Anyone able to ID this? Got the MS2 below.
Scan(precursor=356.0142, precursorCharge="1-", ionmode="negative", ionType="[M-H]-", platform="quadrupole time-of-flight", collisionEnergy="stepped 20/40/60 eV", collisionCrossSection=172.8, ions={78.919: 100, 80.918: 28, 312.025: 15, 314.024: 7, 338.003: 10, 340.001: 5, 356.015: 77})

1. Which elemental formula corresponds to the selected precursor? C14H15BrNO5-
2. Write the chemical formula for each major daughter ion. 338.003 C14H13BrNO4-, 312.025 C13H15BrNO3-, 78.919 Br-
3. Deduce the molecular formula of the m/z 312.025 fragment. C13H15BrNO3-
4. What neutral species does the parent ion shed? H2O (water) to 338.003, CO2 (carbon dioxide) to 312.025
5. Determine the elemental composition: C14H16BrNO5
6. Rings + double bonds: 7
7. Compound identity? 2-{[(3-bromo-4,5-dimethoxyphenyl)methyl]carbamoyl}cyclopropane-1-carboxylic acid
8. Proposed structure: COc1cc(CNC(=O)C2CC2C(=O)O)cc(Br)c1OC
